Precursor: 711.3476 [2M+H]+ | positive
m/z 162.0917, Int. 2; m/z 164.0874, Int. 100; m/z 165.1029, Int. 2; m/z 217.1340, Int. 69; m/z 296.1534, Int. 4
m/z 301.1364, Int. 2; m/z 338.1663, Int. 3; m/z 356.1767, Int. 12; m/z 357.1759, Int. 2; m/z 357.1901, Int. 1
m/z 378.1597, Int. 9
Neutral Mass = 355.1696
Formula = C20H22FN3O2
Smiles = CC(=O)N(C)c1cccc(NC2CCCN(c3ccccc3F)C2=O)c1
Instrument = Bruker timsTOF Pro 2
Collision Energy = 60 eV
Ccs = 251.4
